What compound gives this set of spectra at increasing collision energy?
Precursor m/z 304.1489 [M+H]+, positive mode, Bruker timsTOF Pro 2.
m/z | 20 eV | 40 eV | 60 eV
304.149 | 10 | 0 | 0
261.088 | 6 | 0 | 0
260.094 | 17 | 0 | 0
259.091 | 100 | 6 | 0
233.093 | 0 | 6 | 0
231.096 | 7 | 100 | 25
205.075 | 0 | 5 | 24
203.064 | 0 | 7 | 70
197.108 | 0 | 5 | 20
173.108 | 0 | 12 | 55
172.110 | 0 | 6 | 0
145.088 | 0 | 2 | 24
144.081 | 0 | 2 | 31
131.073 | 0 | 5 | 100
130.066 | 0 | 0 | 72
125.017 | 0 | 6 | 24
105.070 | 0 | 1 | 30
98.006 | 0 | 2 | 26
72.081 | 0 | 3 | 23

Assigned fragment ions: 259.091 C14H15N2OS+; 231.096 C13H15N2S+; 203.064 C11H11N2S+; 173.108 C11H13N2+; 125.017 C5H5N2S+; 105.070 C8H9+; 98.006 C4H4NS+; 72.081 C4H10N+. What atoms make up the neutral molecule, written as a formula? C16H21N3OS. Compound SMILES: Cc1cc(C)cc(-n2ccnc2SC(C)C(=O)N(C)C)c1. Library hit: 2-{[1-(3,5-dimethylphenyl)-1H-imidazol-2-yl]sulfanyl}-N,N-dimethylpropanamide.
